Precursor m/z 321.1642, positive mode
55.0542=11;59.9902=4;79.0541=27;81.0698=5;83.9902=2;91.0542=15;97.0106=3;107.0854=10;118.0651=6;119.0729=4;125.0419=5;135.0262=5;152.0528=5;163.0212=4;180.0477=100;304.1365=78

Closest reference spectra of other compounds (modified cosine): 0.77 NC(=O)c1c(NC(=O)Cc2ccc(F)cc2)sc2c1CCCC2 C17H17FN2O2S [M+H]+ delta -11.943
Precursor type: [M+H]+
Monoisotopic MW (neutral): 320.1558
Molecular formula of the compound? C17H24N2O2S
Exercise: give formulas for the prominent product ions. 304.1365 C17H22NO2S+; 180.0477 C9H10NOS+; 152.0528 C8H10NS+; 135.0262 C8H7S+; 107.0854 C8H11+; 91.0542 C7H7+; 79.0541 C6H7+; 55.0542 C4H7+
Calc. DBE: 7
Predicted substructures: amide, thiophene
Report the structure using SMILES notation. NC(=O)c1c(NC(=O)CCC2CCCC2)sc2c1CCCC2
Instrument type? Orbitrap ID-X, MSn scans merged into one pseudo-MS2
Which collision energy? NCE 15/20/40/60 merged
